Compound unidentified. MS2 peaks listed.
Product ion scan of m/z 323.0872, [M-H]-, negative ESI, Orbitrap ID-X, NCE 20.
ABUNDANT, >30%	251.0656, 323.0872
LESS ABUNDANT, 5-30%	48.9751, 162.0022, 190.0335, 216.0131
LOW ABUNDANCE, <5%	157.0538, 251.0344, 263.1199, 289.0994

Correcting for [M-H]-, the parent compound comes out at 323.0872 + 1.0073 = 324.0945 Da.
Neutral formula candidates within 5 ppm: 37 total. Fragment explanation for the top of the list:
C9H18FN6O2PS +3.4 ppm, 98%
C12H15F3N2O5 +3.6 ppm, 89%
C18H16N2O2S +3.8 ppm, 98%
C9H20Cl2F2N4O2 +4.1 ppm, 89%
C10H12N8O5 +4.4 ppm, 91%
Result: C18H16N2O2S (+3.8 ppm, RDBE 12). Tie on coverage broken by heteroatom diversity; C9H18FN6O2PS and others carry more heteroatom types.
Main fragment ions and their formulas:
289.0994 C18H13N2O2-, loss of hydrogen sulfide (H2S)
263.1199 C17H15N2O-, loss of COS
251.0656 C15H11N2S-, loss of C3H4O2
216.0131 C11H6NO2S-, loss of C7H9N
190.0335 C10H8NOS-, loss of C8H7NO
162.0022 C8H4NOS-, loss of C10H11NO
Fragments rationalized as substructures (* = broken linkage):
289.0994 *CCC(=O)N(c1ccc(C)cc1)C1(*)C(=O)Nc2ccccc21
216.0131 *C(=O)CCSC1(*)C(=O)Nc2ccccc21
190.0335 *CCSC1(*)C(=O)Nc2ccccc21
162.0022 *SC1(*)C(=O)Nc2ccccc21
Compound: c1cc(N2C(=O)CCSC23C(=O)Nc2ccccc23)ccc1C; Formula: C18H16N2O2S
